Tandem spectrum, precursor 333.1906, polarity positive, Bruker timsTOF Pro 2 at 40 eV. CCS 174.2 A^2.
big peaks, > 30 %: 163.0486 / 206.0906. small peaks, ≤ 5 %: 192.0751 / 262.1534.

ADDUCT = [M+H]+
CANDIDATE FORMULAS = C10H21FN10O2 (+0.1 ppm), C17H27ClF2N2 (+0.7 ppm), C15H23F3N4O (+2.8 ppm), C10H26F2N6O2S (+8.2 ppm); 28 CHNOPSFCl formulas within 10 ppm
FORMULA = C15H23F3N4O
SMILES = CC(C)CC1C(=O)NCCCN1Cc1ccn(CC(F)(F)F)n1
